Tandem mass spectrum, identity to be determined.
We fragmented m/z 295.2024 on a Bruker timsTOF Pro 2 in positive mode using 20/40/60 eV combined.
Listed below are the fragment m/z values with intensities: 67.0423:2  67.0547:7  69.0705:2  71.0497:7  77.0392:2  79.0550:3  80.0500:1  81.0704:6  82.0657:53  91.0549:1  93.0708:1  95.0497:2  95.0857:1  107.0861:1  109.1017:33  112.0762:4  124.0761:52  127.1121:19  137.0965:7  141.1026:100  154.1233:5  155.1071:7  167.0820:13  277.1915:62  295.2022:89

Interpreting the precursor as [M+H]+ gives M = 295.2024 - 1.0073, i.e. 294.1951 Da.
At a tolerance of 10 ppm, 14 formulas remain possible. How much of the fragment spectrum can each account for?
C9H26N8OS +0.3 ppm, 60%
C16H26N2O3 +2.7 ppm, 98%
C10H27N6O2P +6.2 ppm, 82%
C9H23FN8O2 +7.9 ppm, 62%
Fragment-based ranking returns C16H26N2O3; error = +2.7 ppm, RDBE = 5.
The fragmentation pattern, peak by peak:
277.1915 C16H25N2O2+, loss of water (H2O)
141.1026 C7H13N2O+, loss of C9H14O2
124.0761 C7H10NO+, loss of C9H17NO2
109.1017 C8H13+, loss of C8H14N2O3
82.0657 C5H8N+, loss of C11H19NO3
Assign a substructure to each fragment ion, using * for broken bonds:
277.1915 *CCCC(C(=O)NCCc1c(C)noc1C)C(*)C(C)C
141.1026 *NCCc1c(C)noc1C
124.0761 *CCc1c(C)noc1C
Hence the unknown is Cc1noc(C)c1CCNC(=O)C1CCCOC1C(C)C, corresponding to C16H26N2O3.
